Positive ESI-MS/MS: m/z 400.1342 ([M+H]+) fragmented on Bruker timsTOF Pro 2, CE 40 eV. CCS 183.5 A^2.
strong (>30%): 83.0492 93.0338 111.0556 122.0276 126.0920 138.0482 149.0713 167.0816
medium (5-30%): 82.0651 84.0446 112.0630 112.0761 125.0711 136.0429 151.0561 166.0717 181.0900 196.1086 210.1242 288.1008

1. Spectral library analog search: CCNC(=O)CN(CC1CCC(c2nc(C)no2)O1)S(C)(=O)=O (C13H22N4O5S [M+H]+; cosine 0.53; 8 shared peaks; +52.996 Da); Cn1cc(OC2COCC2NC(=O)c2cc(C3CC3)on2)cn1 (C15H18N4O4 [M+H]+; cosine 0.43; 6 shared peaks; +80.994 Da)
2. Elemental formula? C17H22FN3O5S
3. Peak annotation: 167.0816 C8H11N2O2+, 122.0276 C3H8NO2S+, 83.0492 C5H7O+
4. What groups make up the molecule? sulfonamide, benzene ring, aryl fluoride
5. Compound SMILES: O=S(C)(=O)N(CCOc1ccc(F)cc1)CC1CCC(c2nc(C)no2)O1
